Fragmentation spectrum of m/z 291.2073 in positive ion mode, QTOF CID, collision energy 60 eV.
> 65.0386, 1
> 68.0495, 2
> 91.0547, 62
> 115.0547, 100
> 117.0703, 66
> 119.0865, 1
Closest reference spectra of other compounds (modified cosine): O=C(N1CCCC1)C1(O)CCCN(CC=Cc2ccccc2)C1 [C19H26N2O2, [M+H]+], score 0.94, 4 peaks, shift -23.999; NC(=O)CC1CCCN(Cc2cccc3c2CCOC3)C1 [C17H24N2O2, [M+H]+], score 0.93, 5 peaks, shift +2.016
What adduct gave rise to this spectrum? [M+H]+
Monoisotopic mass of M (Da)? 290.1994
Formula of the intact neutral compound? C17H26N2O2
MS2 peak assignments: 117.0703 C9H9+; 115.0547 C9H7+; 91.0547 C7H7+
Any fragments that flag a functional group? 91.0547 = benzyl/tropylium
What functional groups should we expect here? primary amine, tertiary amine, benzene ring, pyrrolidine
In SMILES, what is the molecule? C1(OCC)CN(Cc2cccc3c2CCOC3)CC1CN
Give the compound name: rac-1-[(3R,4S)-1-[(3,4-dihydro-1H-2-benzopyran-5-yl)methyl]-4-ethoxypyrrolidin-3-yl]methanamine
